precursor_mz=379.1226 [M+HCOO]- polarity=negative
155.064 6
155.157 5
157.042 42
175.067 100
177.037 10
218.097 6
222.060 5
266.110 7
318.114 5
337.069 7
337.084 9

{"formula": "C16H16F2N4O2", "fragments": "175.067 C10H8FN2-, 157.042 C6H6FN2O2-", "smiles": "O=C(N)C1CC(F)CN1C(=O)c1cnn(-c2ccccc2F)c1C", "instrument": "Bruker timsTOF Pro 2", "collision_energy": "20 eV", "ccs": "191.5"}
